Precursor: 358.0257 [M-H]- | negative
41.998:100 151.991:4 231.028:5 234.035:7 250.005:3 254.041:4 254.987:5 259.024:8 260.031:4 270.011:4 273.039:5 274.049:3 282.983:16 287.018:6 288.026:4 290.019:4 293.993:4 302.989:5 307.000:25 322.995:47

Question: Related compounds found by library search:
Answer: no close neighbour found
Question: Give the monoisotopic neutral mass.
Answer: 359.0336
Question: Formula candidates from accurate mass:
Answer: C19H9ClF3NO (+1.4 ppm), C16H10ClF4NO2 (-1.8 ppm), C8H16F3NO7S2 (+2.6 ppm), C10H17NO9S2 (-4.2 ppm); 73 CHNOPSFCl formulas within 5 ppm
Question: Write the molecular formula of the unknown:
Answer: C16H10ClF4NO2
Question: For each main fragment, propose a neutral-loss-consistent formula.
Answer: 322.995 C15H5ClF3NO2-, 307.000 C15H5ClF3NO-, 287.018 C15H4F3NO2-, 234.035 C15H5FNO-, 41.998 CNO-
Question: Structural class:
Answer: Indolines
Question: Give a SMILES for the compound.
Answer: N1C(=O)C(F)(c2cc(Cl)ccc2OC)c2ccc(C(F)(F)F)cc21
Question: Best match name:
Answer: Flindokalner
Question: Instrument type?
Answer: Orbitrap ID-X
Question: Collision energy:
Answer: NCE 60
